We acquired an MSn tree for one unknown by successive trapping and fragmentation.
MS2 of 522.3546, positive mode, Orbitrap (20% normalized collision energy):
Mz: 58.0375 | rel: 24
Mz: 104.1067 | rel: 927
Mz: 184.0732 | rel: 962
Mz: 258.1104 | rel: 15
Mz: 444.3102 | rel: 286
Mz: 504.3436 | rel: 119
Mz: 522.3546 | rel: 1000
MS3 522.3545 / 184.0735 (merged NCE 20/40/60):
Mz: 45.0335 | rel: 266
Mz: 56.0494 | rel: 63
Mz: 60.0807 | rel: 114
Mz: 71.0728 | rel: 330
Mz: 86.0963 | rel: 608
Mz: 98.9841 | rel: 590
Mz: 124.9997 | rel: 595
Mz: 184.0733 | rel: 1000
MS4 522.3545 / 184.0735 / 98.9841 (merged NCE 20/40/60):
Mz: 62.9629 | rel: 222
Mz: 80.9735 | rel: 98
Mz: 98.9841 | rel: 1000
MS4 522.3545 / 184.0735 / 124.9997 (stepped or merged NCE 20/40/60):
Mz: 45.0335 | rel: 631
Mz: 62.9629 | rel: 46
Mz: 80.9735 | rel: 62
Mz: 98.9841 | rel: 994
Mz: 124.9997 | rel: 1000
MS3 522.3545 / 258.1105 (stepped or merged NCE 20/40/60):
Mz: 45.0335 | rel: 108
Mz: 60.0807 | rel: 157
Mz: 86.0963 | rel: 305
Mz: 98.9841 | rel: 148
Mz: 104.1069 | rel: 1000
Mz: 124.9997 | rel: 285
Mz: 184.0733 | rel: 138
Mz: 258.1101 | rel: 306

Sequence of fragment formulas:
C26H53NO7P+, minus C21H38O3 gives C5H15NO4P+, minus C5H11N gives H4O4P+
C26H53NO7P+, minus C21H38O3 gives C5H15NO4P+, minus C3H9N gives C2H6O4P+
C26H53NO7P+, minus C18H32O gives C8H21NO6P+
Which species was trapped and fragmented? [M]+
Proposed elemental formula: C26H53NO7P+
Record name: 1-Oleoylglycerophosphocholine
Give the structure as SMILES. CCCCCCCCC=CCCCCCCCC(=O)OCC(O)COP(=O)(O)OCC[N+](C)(C)C
